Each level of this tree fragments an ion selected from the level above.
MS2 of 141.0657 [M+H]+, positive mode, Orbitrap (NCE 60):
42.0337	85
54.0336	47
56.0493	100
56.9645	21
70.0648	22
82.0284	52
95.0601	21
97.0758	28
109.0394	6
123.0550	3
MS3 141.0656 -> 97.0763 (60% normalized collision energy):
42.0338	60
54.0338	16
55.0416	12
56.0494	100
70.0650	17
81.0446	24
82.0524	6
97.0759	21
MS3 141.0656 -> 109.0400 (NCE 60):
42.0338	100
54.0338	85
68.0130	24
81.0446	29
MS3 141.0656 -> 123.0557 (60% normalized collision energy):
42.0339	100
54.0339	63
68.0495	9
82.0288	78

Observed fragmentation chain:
C6H9N2O2+ -(CO2)-> C5H9N2+
C6H9N2O2+ -(CH4O)-> C5H5N2O+
C6H9N2O2+ -(H2O)-> C6H7N2O+
FORMULA	C6H8N2O2
SMILES	Cc1ncn(C)c1C(=O)O
NAME	1,4-Dimethyl-1H-imidazole-5-carboxylic acid
